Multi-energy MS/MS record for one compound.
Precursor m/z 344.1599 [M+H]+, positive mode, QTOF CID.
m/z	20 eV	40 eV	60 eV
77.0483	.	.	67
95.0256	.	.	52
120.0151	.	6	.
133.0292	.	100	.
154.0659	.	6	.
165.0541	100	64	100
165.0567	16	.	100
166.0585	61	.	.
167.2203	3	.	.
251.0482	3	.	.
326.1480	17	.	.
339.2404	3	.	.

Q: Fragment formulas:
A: 326.1480 C18H20N3O3+; 165.0541 C9H9O3+; 133.0292 C8H5O2+; 95.0256 C4H3N2O+
Q: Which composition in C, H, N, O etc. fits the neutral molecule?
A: C18H21N3O4
Q: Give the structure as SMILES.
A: COc1ccc(CNC(=O)c2ccn(C3CCCC3)n2)cc1C(=O)O
